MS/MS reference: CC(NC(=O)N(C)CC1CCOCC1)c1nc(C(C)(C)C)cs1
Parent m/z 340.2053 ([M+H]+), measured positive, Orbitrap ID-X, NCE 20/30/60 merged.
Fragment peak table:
abundant [above 30% of base peak]: m/z 211.0901 [C10H15N2OS+] / 168.0841 [C9H14NS+]
less abundant [5-30%]: m/z 153.0605 [C8H11NS+] / 130.1225 [C7H16NO+] / 135.0915 [C8H11N2+] / 340.2047 [C17H30N3O2S+] / 99.0803 [C6H11O+]
low abundance [below 5%]: m/z 82.0649 [C5H8N+]
